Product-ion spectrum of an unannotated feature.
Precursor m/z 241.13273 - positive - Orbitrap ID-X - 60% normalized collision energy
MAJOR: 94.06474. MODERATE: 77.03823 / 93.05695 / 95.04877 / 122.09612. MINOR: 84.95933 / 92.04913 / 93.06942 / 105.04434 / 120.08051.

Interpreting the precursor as [M+H]+ gives M = 241.13273 - 1.0073, i.e. 240.1255 Da.
At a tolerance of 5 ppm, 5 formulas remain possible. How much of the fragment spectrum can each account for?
C8H13FN8 +3.1 ppm, 86%
C15H16N2O -3.4 ppm, 98%
C7H18ClFN6 -4.6 ppm, 17%
Final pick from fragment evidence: C15H16N2O, at -3.4 ppm, RDBE 9.
Observed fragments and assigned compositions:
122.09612 C8H12N+, loss of C7H5NO
120.08051 C8H10N+, loss of C7H7NO
105.04434 C6H5N2+, loss of C9H12O
94.06474 C6H8N+, loss of C9H9NO
93.05695 C6H7N+, loss of C9H10NO
92.04913 C6H6N+, loss of C9H11NO
77.03823 C6H5+, loss of C9H12N2O; phenyl
Bond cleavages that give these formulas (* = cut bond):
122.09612 *Nc1ccc(CC)cc1
120.08051 *Nc1ccc(CC)cc1
94.06474 *Nc1ccccc1
93.05695 *Nc1ccccc1
These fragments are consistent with INH14, C15H16N2O (CCc1ccc(NC(=O)Nc2ccccc2)cc1).
Any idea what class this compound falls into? Benzenoids > Benzene and substituted derivatives > N-phenylureas
